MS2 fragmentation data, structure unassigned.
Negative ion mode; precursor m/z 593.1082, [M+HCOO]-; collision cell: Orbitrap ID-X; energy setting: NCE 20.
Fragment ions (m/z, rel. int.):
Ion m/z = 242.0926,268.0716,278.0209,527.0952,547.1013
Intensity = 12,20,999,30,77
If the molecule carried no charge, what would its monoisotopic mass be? 548.1095. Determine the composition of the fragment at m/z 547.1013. C23H15F8N4O3-. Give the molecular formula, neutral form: C23H16F8N4O3. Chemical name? APS6-45. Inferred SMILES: CNC(=O)c1cc(Oc2ccc(NC(=O)Nc3cc(C(F)(C(F)(F)F)C(F)(F)F)ccc3F)cc2)ccn1.
